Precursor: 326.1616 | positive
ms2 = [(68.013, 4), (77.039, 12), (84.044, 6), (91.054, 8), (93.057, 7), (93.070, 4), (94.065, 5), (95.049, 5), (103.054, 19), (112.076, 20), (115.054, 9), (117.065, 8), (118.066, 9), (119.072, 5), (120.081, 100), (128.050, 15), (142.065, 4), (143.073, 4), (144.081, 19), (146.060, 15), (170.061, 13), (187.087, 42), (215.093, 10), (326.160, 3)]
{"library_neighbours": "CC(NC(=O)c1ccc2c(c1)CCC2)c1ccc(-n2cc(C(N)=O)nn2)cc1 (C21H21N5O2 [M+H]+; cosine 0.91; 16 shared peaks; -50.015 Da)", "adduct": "[M+H]+", "candidate_formulas": "C17H19N5O2 (+1.4 ppm), C11H25Cl2N7 (-1.6 ppm), C16H24ClN3O2 (-4.2 ppm), C14H25F2NO3S (+6.2 ppm), C11H24ClN5O4 (+8.1 ppm); 31 CHNOPSFCl formulas within 10 ppm", "formula": "C17H19N5O2", "fragments": "170.061 C11H8NO+; 146.060 C9H8NO+; 144.081 C10H10N+; 128.050 C9H6N+; 120.081 C8H10N+; 112.076 C6H10NO+; 103.054 C8H7+; 77.039 C6H5+", "smiles": "CC(NC(=O)C=C1CCC1)c1ccc(-n2cc(C(N)=O)nn2)cc1", "name": "1-{4-[1-(2-cyclobutylideneacetamido)ethyl]phenyl}-1H-1,2,3-triazole-4-carboxamide", "instrument": "Bruker timsTOF Pro 2", "collision_energy": "20/40/60 eV combined", "ccs": "191.1"}
